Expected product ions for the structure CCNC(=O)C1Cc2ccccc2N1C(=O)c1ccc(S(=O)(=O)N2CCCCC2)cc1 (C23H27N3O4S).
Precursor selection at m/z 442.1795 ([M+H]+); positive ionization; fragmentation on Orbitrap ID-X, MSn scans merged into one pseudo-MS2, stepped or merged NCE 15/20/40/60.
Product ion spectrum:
[
51.0229, 8 C4H3+;
77.0385, 8 C6H5+;
91.0541, 12 C7H7+;
95.0490, 6;
105.0334, 13 C7H5O+;
118.0650, 16 C8H8N+;
160.1119, 6 C11H14N+;
188.1069, 100;
252.0688, 34 C12H14NO3S+;
369.1263, 42 C20H21N2O3S+;
397.1218, 14 C21H21N2O4S+;
442.1798, 7 C23H28N3O4S+
]
